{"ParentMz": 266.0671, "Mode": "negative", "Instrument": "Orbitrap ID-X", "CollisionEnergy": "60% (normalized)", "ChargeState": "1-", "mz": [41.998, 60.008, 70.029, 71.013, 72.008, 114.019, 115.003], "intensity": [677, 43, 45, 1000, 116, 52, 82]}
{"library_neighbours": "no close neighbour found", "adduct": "[M-H]-", "neutral_mass": "267.0743", "candidate_formulas": "C12H13NO6 (+0.3 ppm), C8H10ClN9 (-1.5 ppm), C10H13ClF3N3 (-2.4 ppm), C9H14FNO7 (-3.9 ppm); 11 CHNOPSFCl formulas within 5 ppm", "formula": "C12H13NO6", "precursor_ion": "C12H12NO6-", "fragments": "60.008 CH2NO2-; 41.998 CNO-", "smiles": "O=C(O)CC(NC(=O)OCc1ccccc1)C(=O)O"}
